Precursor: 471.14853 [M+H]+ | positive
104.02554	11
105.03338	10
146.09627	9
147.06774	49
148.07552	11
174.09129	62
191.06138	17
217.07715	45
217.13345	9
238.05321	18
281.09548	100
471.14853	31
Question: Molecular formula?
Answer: C23H23FN4O4S
Question: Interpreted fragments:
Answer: 281.09548 C13H17N2O3S+, 238.05321 C11H12NO3S+, 217.07715 C12H10FN2O+, 191.06138 C10H8FN2O+, 148.07552 C9H10NO+, 105.03338 C7H5O+
Question: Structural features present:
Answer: amide; sulfonamide; benzene ring; pyrrolidine; aryl fluoride
Question: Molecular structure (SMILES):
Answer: O=C(NCCn1nc(-c2ccc(F)cc2)ccc1=O)c1ccc(S(=O)(=O)N2CCCC2)cc1
Question: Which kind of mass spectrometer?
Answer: Orbitrap ID-X, MSn scans merged into one pseudo-MS2
Question: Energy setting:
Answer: stepped or merged NCE 20/30/40/60
